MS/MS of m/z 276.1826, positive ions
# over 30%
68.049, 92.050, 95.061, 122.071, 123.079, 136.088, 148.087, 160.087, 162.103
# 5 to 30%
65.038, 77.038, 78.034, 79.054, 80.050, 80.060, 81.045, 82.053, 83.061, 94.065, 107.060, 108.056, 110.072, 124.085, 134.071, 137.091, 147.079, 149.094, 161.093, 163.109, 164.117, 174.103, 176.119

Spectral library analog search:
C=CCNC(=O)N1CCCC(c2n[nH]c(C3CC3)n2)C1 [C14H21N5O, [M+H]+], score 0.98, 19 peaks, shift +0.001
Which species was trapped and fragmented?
[M+H]+
Assigned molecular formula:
C14H21N5O
Annotated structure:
C1CCC(c2n[nH]c(C3CC3)n2)CN1C(=O)NC1CC1
Known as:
N-cyclopropyl-3-(5-cyclopropyl-1H-1,2,4-triazol-3-yl)piperidine-1-carboxamide
Which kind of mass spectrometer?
Bruker timsTOF Pro 2
Collision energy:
60 eV
Collision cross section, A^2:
163.3
